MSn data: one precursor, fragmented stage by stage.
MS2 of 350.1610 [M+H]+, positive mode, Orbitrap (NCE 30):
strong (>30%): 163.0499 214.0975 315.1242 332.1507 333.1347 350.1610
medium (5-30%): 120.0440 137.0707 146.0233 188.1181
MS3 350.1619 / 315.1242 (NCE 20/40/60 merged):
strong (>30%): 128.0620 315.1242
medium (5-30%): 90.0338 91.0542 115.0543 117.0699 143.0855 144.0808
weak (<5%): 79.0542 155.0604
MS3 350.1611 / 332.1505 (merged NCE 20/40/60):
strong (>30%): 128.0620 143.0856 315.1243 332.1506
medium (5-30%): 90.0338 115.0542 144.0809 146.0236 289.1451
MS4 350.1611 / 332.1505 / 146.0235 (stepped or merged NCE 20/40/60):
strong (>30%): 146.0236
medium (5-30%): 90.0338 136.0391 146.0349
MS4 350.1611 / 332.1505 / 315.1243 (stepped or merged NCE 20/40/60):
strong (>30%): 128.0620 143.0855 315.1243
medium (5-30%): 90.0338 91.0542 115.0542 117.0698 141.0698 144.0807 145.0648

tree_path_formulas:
C19H20N5O2+, minus H5NO gives C19H15N4O+
C19H20N5O2+, minus H2O gives C19H18N5O+, minus H3N gives C19H15N4O+
1. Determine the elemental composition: C19H19N5O2
2. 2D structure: Cc1cc(C)cc(-c2cc(NC(=O)c3ccc(NC(N)=O)cc3)n[nH]2)c1
